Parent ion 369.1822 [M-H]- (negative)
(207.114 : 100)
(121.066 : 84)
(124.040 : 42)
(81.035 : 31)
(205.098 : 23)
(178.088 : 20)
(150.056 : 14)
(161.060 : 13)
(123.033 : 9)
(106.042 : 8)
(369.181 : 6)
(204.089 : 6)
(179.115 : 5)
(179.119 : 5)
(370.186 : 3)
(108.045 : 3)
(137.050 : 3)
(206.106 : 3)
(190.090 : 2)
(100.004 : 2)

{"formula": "C21H26N2O4", "groups": "amide; benzene ring; piperidine; furan", "smiles": "CCc1ccccc1OCC(=O)N1CCC(NC(=O)c2ccoc2C)CC1", "instrument": "Bruker timsTOF Pro 2", "collision_energy": "40 eV", "ccs": "201.3"}
